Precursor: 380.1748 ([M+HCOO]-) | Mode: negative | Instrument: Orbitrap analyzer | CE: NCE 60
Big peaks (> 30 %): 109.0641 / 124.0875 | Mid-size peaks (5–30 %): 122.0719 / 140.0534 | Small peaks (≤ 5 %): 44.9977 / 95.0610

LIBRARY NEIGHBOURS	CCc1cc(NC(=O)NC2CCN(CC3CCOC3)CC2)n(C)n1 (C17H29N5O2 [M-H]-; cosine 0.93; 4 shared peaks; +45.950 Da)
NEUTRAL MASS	335.1780
CANDIDATE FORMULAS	C18H26ClN3O (+0.5 ppm), C16H22FN5O2 (+2.5 ppm), C16H25N5OS (-4.1 ppm), C17H31Cl2NO (-5.0 ppm); 15 CHNOPSFCl formulas within 5 ppm
FORMULA	C16H25N5OS
SMILES	CCc1cc(NC(=O)NC(C)c2nc(C(C)(C)C)cs2)n(C)n1
